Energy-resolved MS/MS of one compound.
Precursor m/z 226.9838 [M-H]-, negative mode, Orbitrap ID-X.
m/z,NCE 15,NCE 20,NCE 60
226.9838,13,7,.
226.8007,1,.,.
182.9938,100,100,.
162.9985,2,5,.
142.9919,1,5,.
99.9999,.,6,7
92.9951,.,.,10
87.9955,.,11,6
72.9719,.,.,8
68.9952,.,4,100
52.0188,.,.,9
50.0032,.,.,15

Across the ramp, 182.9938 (C5H3ClF3N2-) is the base peak at the low end and 68.9952 (CF3-) at the high end.
What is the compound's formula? C6H4ClF3N2O2. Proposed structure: Cn1nc(C(=O)O)c(Cl)c1C(F)(F)F.
